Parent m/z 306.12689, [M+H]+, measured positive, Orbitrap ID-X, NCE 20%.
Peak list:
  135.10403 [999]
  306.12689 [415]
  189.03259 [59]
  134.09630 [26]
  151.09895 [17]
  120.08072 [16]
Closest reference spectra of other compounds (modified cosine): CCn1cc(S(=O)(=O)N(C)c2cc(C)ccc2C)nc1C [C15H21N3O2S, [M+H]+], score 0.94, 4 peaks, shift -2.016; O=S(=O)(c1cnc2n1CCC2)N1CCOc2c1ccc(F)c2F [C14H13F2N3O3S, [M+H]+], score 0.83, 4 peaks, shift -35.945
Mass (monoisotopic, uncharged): 305.1198
Identify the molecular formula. C15H19N3O2S
Predicted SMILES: CCc1cccc(C)c1NS(=O)(=O)c1cnc2n1CCC2
Which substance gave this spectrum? N-(2-ethyl-6-methylphenyl)-5H,6H,7H-pyrrolo[1,2-a]imidazole-3-sulfonamide
